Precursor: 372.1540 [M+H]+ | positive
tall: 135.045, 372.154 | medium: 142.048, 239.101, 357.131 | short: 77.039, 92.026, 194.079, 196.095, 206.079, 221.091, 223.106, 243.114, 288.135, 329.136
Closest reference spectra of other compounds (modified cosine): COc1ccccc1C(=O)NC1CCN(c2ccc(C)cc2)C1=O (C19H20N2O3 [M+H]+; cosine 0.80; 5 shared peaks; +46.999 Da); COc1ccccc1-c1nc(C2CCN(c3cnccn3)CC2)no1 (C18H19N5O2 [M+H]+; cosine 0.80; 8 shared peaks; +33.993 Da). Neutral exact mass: 371.1457. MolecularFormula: C17H20F3N3O3. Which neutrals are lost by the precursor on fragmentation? CH3 (a methyl radical) to 357.131. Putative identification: 1,1,1-trifluoro-3-{4-[5-(2-methoxyphenyl)-1,2,4-oxadiazol-3-yl]piperidin-1-yl}propan-2-ol. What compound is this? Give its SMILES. COc1ccccc1-c1nc(C2CCN(CC(O)C(F)(F)F)CC2)no1. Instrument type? Bruker timsTOF Pro 2. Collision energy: 40 eV. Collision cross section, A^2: 189.0.
